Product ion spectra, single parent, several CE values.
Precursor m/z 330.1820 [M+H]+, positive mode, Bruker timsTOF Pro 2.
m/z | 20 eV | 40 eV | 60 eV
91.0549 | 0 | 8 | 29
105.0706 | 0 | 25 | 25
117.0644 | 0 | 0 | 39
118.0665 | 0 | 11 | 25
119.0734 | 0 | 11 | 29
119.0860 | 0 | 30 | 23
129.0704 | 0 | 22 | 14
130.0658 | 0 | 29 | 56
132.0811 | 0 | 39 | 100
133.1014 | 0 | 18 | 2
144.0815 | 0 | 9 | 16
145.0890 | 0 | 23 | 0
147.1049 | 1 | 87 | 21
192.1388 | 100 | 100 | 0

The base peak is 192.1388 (C12H18NO+) when the collision energy is low and 132.0811 (C9H10N+) when it is high.
Question: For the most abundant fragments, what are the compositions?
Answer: 192.1388 C12H18NO+; 147.1049 C10H13N+; 145.0890 C10H11N+; 144.0815 C10H10N+; 133.1014 C10H13+; 132.0811 C9H10N+; 130.0658 C9H8N+; 129.0704 C10H9+
Question: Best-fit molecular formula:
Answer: C18H23N3O3
Question: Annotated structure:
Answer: CCc1ccc(C2CN(C(=O)NCc3cc(C)no3)CCO2)cc1
